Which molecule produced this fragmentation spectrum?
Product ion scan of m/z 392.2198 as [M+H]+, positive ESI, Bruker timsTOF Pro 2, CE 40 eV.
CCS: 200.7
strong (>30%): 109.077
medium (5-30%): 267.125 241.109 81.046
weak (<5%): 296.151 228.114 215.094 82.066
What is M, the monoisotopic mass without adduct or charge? 391.2121. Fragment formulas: 267.125 C15H15N4O+, 241.109 C13H13N4O+, 109.077 C6H9N2+, 81.046 C4H5N2+. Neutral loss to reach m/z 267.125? C6H11N3. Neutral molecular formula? C21H25N7O. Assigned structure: CCn1ccnc1CN1CCN(c2ccc(C(=O)Nc3ccccc3)nn2)CC1.
